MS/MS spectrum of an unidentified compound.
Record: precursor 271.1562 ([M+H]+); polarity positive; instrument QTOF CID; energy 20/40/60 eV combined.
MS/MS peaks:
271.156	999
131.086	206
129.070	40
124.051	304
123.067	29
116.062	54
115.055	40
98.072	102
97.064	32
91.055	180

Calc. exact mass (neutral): 270.1481
Composition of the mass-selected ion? C15H19N4O+
Fragment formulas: 131.086 C10H11+, 124.051 C5H6N3O+, 91.055 C7H7+
Give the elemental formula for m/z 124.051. C5H6N3O+
Neutral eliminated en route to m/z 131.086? C5H8N4O
Signature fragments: 91.055 = benzyl/tropylium
Assigned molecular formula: C15H18N4O
What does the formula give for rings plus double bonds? 9
Detected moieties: amide, aniline nitrogen, benzene ring, pyrazole
Deduced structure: Cn1ncc(C(=O)NCC2CCc3ccccc32)c1N
Name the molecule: 5-amino-N-[(2,3-dihydro-1H-inden-1-yl)methyl]-1-methyl-1H-pyrazole-4-carboxamide
